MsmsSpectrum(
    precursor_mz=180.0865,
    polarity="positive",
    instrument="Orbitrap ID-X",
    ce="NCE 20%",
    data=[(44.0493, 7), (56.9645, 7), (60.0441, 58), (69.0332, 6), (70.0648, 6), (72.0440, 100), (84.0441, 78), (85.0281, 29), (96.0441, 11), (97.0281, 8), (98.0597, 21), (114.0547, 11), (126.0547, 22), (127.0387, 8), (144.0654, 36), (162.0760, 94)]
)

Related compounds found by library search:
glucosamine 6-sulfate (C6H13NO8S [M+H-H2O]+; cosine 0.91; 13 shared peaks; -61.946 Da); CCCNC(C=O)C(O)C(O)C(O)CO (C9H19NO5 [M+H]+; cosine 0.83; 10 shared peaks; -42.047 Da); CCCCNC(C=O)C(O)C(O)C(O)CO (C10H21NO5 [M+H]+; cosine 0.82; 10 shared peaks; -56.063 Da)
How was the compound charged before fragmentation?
[M+H]+
Candidate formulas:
C6H13NO5 (-0.8 ppm)
What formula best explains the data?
C6H13NO5
From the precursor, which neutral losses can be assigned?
H2O (water) to 162.0760; H4O2 (two waters) to 144.0654
To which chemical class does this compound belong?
Carbohydrates and carbohydrate conjugates
Biosynthetic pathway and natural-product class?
Carbohydrates; Aminosugars and aminoglycosides; Aminosugars
State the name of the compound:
(2R,3R,4S,5R)-2-amino-3,4,5,6-tetrahydroxyhexanal
Structure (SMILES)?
C(=O)C(N)C(O)C(O)C(O)CO
